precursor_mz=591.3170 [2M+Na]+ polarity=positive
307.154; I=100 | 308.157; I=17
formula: C16H20N4O
fragments: 307.154 C16H20N4NaO+
instrument: Bruker timsTOF Pro 2
collision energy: 40 eV
ccs: 248.8
